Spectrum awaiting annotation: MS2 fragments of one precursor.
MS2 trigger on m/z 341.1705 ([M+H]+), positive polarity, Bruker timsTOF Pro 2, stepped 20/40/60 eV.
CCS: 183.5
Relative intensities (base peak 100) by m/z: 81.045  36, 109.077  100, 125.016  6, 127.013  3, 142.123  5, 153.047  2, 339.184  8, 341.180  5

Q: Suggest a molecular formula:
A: C15H19F3N6
Q: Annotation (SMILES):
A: N1(Cc2cnn(CC)c2)CCN(c2nccc(C(F)(F)F)n2)CC1
